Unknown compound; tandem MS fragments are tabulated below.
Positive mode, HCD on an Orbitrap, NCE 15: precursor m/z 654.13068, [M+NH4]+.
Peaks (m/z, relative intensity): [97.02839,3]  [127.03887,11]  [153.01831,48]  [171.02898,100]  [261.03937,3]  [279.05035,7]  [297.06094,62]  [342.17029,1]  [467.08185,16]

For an [M+NH4]+ ion, the uncharged species has mass 654.13068 - 18.0338 = 636.0969 Da.
There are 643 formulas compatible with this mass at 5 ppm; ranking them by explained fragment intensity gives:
C20H24N6O16S -0.1 ppm, 100%
C23H21ClN8O12 +0.2 ppm, 100%
C27H24O18 +0.9 ppm, 100%
Tie-break: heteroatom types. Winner C27H24O18 (+0.9 ppm, RDBE 16); runner-up C20H24N6O16S needs more element kinds.
Explaining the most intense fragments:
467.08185 C20H19O13+, loss of C7H9NO5
297.06094 C13H13O8+, loss of C14H15NO10
279.05035 C13H11O7+, loss of C14H17NO11
171.02898 C7H7O5+, loss of C20H21NO13
153.01831 C7H5O4+, loss of C20H23NO14
127.03887 C6H7O3+, loss of C21H21NO15
97.02839 C5H5O2+, loss of C22H23NO16
These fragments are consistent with 1,3,6-Tris-o-(3,4,5-trihydroxybenzoyl)hexopyranose, C27H24O18 (O=C(OCC1OC(OC(=O)c2cc(O)c(O)c(O)c2)C(O)C(OC(=O)c2cc(O)c(O)c(O)c2)C1O)c1cc(O)c(O)c(O)c1).
Predicted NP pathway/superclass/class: Shikimates and Phenylpropanoids / Phenolic acids (C6-C1) / Gallotannins
What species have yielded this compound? Euphorbia lunulata, Euphorbia fischeriana and 1 more
